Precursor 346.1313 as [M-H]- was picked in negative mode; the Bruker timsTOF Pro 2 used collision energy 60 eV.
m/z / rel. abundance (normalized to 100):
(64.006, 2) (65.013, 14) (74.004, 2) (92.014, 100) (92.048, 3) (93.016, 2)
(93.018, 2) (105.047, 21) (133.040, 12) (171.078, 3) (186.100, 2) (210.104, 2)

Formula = C19H17N5O2
Smiles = Cc1cc(C)n(-c2ccc(NC(=O)c3cc(-c4ccco4)[nH]n3)cc2)n1
